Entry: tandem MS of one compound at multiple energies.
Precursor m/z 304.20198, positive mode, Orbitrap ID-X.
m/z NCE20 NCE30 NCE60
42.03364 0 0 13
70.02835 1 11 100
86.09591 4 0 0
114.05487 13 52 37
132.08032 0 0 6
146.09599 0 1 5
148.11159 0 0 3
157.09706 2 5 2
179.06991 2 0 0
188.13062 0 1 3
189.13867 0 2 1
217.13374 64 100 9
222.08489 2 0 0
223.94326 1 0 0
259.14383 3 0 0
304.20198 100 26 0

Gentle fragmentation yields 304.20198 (C17H26N3O2+) as the main ion, while stronger fragmentation makes 70.02835 (C3H4NO+) the main ion.
adduct	[M+H]+
formula	C17H25N3O2
smiles	c1cc(N2CCN(C(=O)N3CCOCC3)CC2)c(C)cc1C
